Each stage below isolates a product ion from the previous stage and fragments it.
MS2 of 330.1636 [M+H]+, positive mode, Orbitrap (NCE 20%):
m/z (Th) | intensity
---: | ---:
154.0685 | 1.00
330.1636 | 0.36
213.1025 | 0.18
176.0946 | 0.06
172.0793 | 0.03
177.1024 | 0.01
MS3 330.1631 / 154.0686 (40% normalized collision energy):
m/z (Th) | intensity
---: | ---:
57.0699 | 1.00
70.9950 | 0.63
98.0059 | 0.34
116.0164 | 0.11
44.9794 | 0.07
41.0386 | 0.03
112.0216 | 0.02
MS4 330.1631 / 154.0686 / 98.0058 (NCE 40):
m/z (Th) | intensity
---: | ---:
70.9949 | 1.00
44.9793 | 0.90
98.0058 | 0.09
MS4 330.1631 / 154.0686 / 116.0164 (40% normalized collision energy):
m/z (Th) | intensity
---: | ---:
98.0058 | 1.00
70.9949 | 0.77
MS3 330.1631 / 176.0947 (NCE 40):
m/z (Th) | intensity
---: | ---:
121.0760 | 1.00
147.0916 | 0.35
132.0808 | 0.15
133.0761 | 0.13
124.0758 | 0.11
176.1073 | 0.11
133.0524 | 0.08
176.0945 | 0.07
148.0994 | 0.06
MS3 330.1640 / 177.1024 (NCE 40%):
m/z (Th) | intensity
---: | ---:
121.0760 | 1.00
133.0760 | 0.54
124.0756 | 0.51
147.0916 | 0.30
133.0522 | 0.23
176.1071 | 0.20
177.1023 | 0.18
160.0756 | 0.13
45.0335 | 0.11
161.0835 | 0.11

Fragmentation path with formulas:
C18H24N3OS+, minus C10H12N2O gives C8H12NS+, minus C4H8 gives C4H4NS+
C18H24N3OS+, minus C8H12NS gives C10H12N2O+
C18H24N3OS+, minus C8H11NS gives C10H13N2O+
Proposed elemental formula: C18H23N3OS. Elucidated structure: CC(C)(C)c1nc(CNc2ccc3c(c2)CCCC(=O)N3)cs1.
